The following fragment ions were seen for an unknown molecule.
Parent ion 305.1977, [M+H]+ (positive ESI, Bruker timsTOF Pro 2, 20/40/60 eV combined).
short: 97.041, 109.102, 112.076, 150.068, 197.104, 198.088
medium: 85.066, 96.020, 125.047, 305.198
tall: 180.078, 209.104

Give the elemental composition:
C16H24N4O2
Annotation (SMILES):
CC1(C)CN(C(=O)c2cn(C3CCOCC3)nn2)C1C1CC1
